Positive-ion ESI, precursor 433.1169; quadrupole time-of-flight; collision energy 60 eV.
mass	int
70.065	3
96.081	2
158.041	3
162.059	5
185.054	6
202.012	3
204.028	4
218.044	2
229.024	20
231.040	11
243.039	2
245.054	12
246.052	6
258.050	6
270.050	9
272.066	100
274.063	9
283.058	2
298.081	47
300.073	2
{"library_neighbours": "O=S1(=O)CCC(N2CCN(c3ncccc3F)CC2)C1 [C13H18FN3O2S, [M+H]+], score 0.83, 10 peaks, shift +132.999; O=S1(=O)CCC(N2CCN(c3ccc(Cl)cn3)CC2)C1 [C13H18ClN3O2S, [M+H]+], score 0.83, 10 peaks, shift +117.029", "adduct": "[M+H]+", "neutral_mass": "432.1090", "formula": "C20H21FN4O2S2", "precursor_ion": "C20H22FN4O2S2+", "fragments": "298.081 C16H13FN3S+, 272.066 C14H11FN3S+, 270.050 C14H9FN3S+, 258.050 C13H9FN3S+, 231.040 C12H8FN2S+, 229.024 C12H6FN2S+, 162.059 C6H12NO2S+, 70.065 C4H8N+", "rdbe": "12", "smiles": "N1(c2ncnc3scc(-c4ccc(F)cc4)c23)CCN(C2CCS(=O)(=O)C2)CC1"}
